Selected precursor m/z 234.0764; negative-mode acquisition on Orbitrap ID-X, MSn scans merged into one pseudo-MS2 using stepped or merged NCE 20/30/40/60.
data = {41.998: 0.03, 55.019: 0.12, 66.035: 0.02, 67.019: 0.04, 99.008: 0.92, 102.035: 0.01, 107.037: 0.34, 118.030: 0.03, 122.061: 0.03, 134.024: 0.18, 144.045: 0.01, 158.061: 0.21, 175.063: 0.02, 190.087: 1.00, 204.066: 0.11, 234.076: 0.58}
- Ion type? [M-H]-
- Formula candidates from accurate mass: C6H14N5O3P (+1.1 ppm), C10H15F2NOS (-2.4 ppm), C13H14FNS (+2.5 ppm), C12H13NO4 (-3.3 ppm); 6 CHNOPSFCl formulas within 5 ppm
- Assigned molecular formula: C12H13NO4
- Annotated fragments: 204.066 C11H10NO3-; 190.087 C11H12NO2-; 158.061 C10H8NO-; 134.024 C7H4NO2-; 107.037 C6H5NO-; 99.008 C4H3O3-; 67.019 C4H3O-; 55.019 C3H3O-
- Precursor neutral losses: CH2O (formaldehyde) to 204.066; CO2 (carbon dioxide) to 190.087
- Output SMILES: COc1ccccc1N1CC(C(=O)O)CC1=O
